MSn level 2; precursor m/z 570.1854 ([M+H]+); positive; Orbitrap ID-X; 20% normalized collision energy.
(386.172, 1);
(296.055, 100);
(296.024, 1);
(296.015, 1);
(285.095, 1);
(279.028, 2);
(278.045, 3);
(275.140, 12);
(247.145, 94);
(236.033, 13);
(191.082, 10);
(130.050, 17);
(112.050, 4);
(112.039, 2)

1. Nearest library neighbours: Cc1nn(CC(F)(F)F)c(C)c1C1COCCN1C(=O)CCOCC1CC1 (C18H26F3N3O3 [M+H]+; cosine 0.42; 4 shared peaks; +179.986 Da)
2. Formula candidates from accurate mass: C26H27F4N3O7 (-0.7 ppm), C34H32ClNO3S (-1.8 ppm), C17H30F3N5O13 (-1.9 ppm); 292 CHNOPSFCl formulas within 5 ppm
3. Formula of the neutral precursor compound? C26H27F4N3O7
4. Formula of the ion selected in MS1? C26H28F4N3O7+
5. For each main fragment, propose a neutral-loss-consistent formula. 247.145 C14H19N2O2+, 236.033 C9H6F4NO2+, 191.082 C10H11N2O2+, 130.050 C5H8NO3+, 112.050 C4H6N3O+
6. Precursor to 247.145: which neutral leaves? C12H9F4NO5
7. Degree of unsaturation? 13
8. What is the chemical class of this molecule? Peptidomimetics / Hybrid peptides
9. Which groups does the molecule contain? carboxylic acid, amide, ketone, benzene ring, aryl fluoride
10. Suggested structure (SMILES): CC(NC(=O)C(=O)Nc1ccccc1C(C)(C)C)C(=O)NC(CC(=O)O)C(=O)COc1c(F)c(F)cc(F)c1F
11. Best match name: Emricasan
